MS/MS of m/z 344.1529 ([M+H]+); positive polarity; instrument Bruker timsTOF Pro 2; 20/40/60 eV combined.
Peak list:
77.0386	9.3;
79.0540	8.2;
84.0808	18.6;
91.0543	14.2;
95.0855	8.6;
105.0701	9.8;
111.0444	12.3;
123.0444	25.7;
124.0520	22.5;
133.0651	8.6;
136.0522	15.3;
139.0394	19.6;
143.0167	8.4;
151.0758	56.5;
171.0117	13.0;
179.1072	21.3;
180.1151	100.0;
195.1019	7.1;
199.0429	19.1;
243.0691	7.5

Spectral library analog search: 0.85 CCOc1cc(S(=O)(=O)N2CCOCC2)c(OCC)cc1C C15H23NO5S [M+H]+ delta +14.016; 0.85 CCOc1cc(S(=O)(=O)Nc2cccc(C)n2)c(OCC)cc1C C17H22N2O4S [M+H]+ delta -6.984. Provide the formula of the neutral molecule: C16H25NO5S. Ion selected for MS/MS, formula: C16H26NO5S+. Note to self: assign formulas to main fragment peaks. 199.0429 C9H11O3S+; 180.1151 C11H16O2+; 179.1072 C11H15O2+; 151.0758 C9H11O2+; 133.0651 C9H9O+; 105.0701 C8H9+; 84.0808 C5H10N+; 77.0386 C6H5+. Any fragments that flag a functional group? 77.0386 = phenyl. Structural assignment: CCOc1cc(S(=O)(=O)NCC2CCCO2)c(OCC)cc1C.
